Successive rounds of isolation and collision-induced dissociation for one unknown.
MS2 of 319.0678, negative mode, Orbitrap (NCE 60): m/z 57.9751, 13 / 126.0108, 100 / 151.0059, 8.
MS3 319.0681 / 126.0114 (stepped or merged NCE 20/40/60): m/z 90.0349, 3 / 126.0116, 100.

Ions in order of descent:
C16H16ClN2OS-, minus C10H11NOS gives C6H5ClN-
Ion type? [M-H]-. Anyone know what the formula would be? C16H17ClN2OS. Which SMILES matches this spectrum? COc1ccc(CCNC(=S)Nc2cccc(Cl)c2)cc1.
